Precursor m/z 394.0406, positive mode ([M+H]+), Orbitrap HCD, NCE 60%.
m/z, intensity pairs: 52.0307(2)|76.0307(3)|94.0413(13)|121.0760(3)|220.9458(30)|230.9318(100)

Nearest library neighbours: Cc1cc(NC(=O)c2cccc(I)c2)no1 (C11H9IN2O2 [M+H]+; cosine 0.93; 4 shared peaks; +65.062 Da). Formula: C16H16IN3O. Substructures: amide; benzene ring; pyridine; piperazine. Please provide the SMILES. c1c(I)cccc1C(=O)N1CCN(c2ccccn2)CC1. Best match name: 1-(3-iodobenzoyl)-4-pyridin-2-ylpiperazine.
